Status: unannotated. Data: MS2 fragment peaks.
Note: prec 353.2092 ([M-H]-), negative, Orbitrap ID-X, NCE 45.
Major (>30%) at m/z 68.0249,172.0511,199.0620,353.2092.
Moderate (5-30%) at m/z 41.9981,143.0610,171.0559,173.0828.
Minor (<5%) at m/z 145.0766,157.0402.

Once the [M-H]- adduct is accounted for, M = 353.2092 + 1.0073 = 354.2165 Da.
Got 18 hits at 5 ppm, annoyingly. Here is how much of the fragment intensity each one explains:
C19H34N2S2 +0.4 ppm, 35%
C15H31FN2O6 -0.4 ppm, 38%
C19H26N6O -0.9 ppm, 100%
C11H28ClFN10 -1.8 ppm, 90%
With C19H26N6O, the peak at m/z 41.9981 becomes CNO-; with C11H28ClFN10 it stays unassigned.
Highest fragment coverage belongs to C19H26N6O, which deviates by -0.9 ppm and has RDBE 10.
Main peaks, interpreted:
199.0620 C10H7N4O-, loss of C9H18N2
173.0828 C9H9N4-, loss of C10H16N2O
143.0610 C9H7N2-, loss of C10H18N4O
68.0249 C2H2N3-, loss of C17H23N3O
41.9981 CNO-, loss of C18H25N5; cyanate
Cleavage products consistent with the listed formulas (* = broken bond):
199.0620 *C(=O)Nc1cccc(Cn2cncn2)c1
173.0828 *Nc1cccc(Cn2cncn2)c1
68.0249 *n1cncn1
Result: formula C19H26N6O, SMILES O=C(Nc1cccc(Cn2cncn2)c1)N1CCCC(N2CCCC2)C1
